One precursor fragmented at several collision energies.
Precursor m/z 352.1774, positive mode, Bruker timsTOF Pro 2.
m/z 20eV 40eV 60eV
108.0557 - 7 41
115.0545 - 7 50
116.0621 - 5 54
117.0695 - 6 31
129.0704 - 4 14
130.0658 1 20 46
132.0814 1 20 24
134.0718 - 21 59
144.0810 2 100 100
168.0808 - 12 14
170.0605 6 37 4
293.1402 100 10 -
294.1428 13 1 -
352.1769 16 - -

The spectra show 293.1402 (C17H17N4O+) as the strongest signal at low energy, with 144.0810 (C10H10N+) taking its place at high energy.
{"adduct": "[M+H]+", "fragments": "293.1402 C17H17N4O+, 170.0605 C11H8NO+, 144.0810 C10H10N+, 134.0718 C7H8N3+, 132.0814 C9H10N+, 130.0658 C9H8N+, 129.0704 C10H9+, 117.0695 C9H9+", "formula": "C19H21N5O2", "smiles": "CNC(=O)C1Cc2ccccc2CN1Cc1cc(-c2cnn(C)c2)no1"}
